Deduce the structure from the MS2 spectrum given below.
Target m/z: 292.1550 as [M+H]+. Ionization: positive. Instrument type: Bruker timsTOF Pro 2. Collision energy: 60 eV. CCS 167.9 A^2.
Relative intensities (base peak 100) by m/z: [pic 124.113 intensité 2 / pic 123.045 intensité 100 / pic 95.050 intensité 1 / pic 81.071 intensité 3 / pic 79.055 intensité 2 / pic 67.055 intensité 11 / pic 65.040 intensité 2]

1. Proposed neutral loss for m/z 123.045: C9H15NO2
2. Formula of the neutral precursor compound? C16H21NO4
3. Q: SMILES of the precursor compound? C1C2CCCCC2N(C(=O)c2cc(C)c(C)o2)C1C(=O)O
